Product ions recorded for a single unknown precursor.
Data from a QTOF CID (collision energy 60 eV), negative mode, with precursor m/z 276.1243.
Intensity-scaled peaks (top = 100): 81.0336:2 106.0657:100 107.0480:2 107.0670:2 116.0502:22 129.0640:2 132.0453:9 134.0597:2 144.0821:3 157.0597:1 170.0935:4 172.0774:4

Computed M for [M-H]-: 276.1243 + 1.0073 = 277.1316
Formula: C15H19NO4, +0.6 ppm, RDBE 7 (one of 15 candidates at 10 ppm).
The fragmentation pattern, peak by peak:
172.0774 C11H10NO-, loss of C4H8O3
144.0821 C10H10N-, loss of C5H8O4
132.0453 C8H6NO-, loss of C7H12O3
116.0502 C8H6N-, loss of C7H12O4
106.0657 C7H8N-, loss of C8H10O4
Hence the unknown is c1cccc(CC(=O)O)c1NC(=O)C1OC(C)CC1C, corresponding to C15H19NO4.
